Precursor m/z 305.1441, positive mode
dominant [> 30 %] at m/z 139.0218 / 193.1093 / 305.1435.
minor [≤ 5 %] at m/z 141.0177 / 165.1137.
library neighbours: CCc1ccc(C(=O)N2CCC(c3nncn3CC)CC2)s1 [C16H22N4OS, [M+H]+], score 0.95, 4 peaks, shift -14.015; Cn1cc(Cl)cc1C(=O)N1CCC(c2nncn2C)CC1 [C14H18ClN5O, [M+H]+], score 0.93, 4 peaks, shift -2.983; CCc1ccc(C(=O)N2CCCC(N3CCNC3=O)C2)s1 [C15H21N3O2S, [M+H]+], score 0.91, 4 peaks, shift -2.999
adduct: [M+H]+
formula: C15H20N4OS
smiles: C1CN(C(=O)c2ccc(CC)s2)CCC1c1nncn1C
instrument: Bruker timsTOF Pro 2
collision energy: 20 eV
ccs: 171.9
